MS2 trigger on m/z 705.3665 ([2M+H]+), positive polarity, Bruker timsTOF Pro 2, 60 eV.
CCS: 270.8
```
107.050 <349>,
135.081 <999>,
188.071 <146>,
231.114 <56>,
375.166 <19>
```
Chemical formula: C21H24N2O3
Formula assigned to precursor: C42H49N4O6+
Any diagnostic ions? 107.050 = hydroxybenzyl
Putative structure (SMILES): CCOc1ccc(CN(C)C(=O)c2cccc(N3CCCC3=O)c2)cc1
